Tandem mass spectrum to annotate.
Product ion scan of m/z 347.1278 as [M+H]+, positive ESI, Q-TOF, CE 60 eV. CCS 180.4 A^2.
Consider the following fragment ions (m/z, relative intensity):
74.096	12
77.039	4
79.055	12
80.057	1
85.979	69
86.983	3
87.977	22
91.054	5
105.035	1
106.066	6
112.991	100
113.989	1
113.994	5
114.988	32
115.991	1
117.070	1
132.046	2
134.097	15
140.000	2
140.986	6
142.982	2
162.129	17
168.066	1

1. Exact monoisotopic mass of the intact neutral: 346.1197
2. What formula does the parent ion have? C17H20ClN4O2+
3. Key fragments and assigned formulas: 162.129 C11H16N+, 140.986 C5H2ClN2O+, 134.097 C9H12N+, 112.991 C4H2ClN2+, 106.066 C7H8N+, 91.054 C7H7+, 79.055 C6H7+, 74.096 C4H12N+
4. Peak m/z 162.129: C11H16N+
5. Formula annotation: C17H19ClN4O2
6. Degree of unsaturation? 10
7. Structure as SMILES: CCN(CC)C(=O)C(NC(=O)c1ncncc1Cl)c1ccccc1
